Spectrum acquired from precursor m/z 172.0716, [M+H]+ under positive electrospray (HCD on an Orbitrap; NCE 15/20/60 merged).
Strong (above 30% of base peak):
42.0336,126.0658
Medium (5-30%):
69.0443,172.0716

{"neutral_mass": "171.0644", "formula": "C6H9N3O3", "smiles": "c1(C)nn(CC(=O)O)c(=O)n1C"}
